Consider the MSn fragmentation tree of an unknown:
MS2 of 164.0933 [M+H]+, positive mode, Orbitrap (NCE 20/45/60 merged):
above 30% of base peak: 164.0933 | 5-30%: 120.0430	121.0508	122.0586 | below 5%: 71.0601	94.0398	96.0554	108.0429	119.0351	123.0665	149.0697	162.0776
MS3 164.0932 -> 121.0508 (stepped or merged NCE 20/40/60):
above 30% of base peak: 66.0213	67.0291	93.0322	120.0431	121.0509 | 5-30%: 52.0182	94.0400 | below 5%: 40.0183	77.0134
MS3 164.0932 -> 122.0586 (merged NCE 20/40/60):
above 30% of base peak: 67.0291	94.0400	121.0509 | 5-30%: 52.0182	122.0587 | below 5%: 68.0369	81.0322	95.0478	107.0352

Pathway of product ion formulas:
C7H10N5+ -(C2H5N)-> C5H5N4+
C7H10N5+ -(C2H4N)-> C5H6N4+
formula: C7H9N5
smiles: CN(C)c1ncnc2nc[nH]c12
name: 6-dimethylaminopurine
